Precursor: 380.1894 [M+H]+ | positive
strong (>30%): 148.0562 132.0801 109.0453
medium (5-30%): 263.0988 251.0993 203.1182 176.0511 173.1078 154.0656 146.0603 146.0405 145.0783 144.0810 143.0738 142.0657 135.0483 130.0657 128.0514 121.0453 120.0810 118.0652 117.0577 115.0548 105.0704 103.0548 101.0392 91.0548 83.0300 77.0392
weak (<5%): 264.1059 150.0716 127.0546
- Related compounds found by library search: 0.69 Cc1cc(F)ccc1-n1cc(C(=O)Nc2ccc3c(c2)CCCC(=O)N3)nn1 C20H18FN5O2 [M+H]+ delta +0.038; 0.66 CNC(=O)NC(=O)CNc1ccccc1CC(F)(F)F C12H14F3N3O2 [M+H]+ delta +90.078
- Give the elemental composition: C21H22FN5O
- Label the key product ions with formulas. 132.0801 C9H10N+, 130.0657 C9H8N+, 109.0453 C7H6F+
- Which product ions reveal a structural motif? 109.0453 = fluorobenzyl, 91.0548 = benzyl/tropylium
- Predicted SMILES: CCN1CCc2c(cccc2NC(=O)c2cn(-c3ccc(F)cc3C)nn2)C1
- Instrument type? Bruker timsTOF Pro 2
- CE: 60 eV
- Collision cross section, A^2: 203.4
